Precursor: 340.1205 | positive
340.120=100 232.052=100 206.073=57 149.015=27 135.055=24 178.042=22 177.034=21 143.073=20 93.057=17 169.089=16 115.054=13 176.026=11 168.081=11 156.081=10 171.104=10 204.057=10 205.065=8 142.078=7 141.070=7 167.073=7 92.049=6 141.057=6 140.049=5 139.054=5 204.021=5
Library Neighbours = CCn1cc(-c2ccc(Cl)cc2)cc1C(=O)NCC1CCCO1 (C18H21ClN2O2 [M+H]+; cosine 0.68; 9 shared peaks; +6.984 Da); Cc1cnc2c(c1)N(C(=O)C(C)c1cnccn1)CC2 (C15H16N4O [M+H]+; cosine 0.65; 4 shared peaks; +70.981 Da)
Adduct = [M+H]+
Candidate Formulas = C11H22ClN5O3S (+0.1 ppm), C17H14FN5O2 (+0.2 ppm), C19H18ClN3O (-1.8 ppm), C7H20F3N7OS2 (+2.8 ppm), C16H18FNO6 (+4.2 ppm); 32 CHNOPSFCl formulas within 5 ppm
Formula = C19H18ClN3O
Fragments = 232.052 C13H11ClNO+; 206.073 C12H13ClN+; 135.055 C7H7N2O+
Smiles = c1ccncc1CNC(=O)c1cc(-c2ccc(Cl)cc2)cn1CC
Name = 4-(4-CHLOROPHENYL)-1-ETHYL-N-[(PYRIDIN-3-YL)METHYL]-1H-PYRROLE-2-CARBOXAMIDE
Instrument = Orbitrap ID-X, MSn scans merged into one pseudo-MS2
Collision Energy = stepped or merged NCE 20/40/45/60
